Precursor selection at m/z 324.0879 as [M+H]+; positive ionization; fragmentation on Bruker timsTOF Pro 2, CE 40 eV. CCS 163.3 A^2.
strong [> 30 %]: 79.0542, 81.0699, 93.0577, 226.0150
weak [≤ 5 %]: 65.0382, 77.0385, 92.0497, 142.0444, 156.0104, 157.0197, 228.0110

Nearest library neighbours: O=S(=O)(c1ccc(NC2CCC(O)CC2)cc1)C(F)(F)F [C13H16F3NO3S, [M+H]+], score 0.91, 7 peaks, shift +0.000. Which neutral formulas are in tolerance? C15H14FNO6 (+0.3 ppm), C13H16F3NO3S (+1.0 ppm), C8H20ClF2N5S2 (-3.2 ppm), C16H10FN5O2 (-3.8 ppm); 64 CHNOPSFCl formulas within 10 ppm. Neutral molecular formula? C13H16F3NO3S. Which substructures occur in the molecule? sulfone, alcohol, aniline nitrogen, benzene ring, trifluoromethyl. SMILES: c1ccc(NC2CCC(O)CC2)c(S(=O)(=O)C(F)(F)F)c1. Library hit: 4-[(2-trifluoromethanesulfonylphenyl)amino]cyclohexan-1-ol.
